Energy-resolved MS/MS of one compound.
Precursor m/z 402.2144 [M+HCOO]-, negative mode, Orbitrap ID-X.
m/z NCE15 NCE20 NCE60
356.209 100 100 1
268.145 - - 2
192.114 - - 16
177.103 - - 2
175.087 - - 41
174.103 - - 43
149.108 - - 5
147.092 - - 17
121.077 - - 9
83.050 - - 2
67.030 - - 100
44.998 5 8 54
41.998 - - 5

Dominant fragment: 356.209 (C19H26N5O2-) at low energy, 67.030 (C3H3N2-) at high energy.
Fragments: 356.209 C19H26N5O2-; 192.114 C10H14N3O-; 175.087 C10H11N2O-; 174.103 C10H12N3-; 147.092 C9H11N2-; 67.030 C3H3N2-
Formula: C19H27N5O2
Smiles: O=C(CCc1n[nH]c2c1CCCC2)NC1CC(Cn2cccn2)CC1O
